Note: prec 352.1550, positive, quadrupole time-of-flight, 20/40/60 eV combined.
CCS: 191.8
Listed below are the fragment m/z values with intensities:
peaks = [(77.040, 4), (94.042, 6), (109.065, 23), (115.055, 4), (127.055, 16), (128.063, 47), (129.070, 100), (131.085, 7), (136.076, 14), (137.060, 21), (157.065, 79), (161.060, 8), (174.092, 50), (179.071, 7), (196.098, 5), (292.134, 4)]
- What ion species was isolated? [M+H]+
- Molecular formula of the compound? C21H21NO4
- Please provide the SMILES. COc1cccc(C(CC(=O)O)NC(=O)C2C3Cc4ccccc4C32)c1
